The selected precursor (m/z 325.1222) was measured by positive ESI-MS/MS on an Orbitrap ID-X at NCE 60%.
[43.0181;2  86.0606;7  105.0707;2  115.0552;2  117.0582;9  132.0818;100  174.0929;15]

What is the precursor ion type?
[M+H]+
Provide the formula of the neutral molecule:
C15H20N2O4S
Peak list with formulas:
174.0929 C11H12NO+, 132.0818 C9H10N+, 117.0582 C8H7N+, 86.0606 C4H8NO+
Structure, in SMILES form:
CC(=O)N1CCc2cc(C)c(S(=O)(=O)N3CCOCC3)cc21
Substance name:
1-[5-METHYL-6-(MORPHOLINE-4-SULFONYL)-2,3-DIHYDRO-1H-INDOL-1-YL]ETHAN-1-ONE
